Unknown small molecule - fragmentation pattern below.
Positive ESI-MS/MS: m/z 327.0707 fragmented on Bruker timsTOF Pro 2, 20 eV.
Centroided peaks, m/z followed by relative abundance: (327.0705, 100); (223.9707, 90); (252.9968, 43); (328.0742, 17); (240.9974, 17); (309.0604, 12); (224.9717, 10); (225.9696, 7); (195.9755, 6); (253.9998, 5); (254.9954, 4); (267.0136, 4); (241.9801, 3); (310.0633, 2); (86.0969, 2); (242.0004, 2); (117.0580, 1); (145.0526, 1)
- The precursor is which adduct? [M+H]+
- Which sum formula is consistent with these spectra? C14H19BrN2O2
- So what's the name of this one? 5-bromo-2-cyclopropyl-N-(2-hydroxy-3-methylbutyl)pyridine-3-carboxamide
- In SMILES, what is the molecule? CC(C)C(O)CNC(=O)c1cc(Br)cnc1C1CC1
